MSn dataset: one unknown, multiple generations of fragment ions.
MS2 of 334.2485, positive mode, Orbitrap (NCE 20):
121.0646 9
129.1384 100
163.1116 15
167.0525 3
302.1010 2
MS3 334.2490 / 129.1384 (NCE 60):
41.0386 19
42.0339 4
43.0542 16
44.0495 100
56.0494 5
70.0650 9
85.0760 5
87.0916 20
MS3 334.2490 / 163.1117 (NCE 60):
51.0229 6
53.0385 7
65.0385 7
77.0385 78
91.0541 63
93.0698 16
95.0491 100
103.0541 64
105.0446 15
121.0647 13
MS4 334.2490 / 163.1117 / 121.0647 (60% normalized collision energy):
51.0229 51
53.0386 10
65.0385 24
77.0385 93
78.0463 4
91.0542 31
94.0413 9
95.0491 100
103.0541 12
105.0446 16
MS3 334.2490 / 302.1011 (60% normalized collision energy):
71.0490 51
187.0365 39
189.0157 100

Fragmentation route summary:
C19H32N3O2+, minus C12H15NO2 gives C7H17N2+
C19H32N3O2+, minus C8H17N3O gives C11H15O+, minus C3H6 gives C8H9O+
adduct: [M+H]+
formula: C19H31N3O2
smiles: CC(C)Oc1ccc(C(C)NC(=O)N2CCN(C(C)C)CC2)cc1
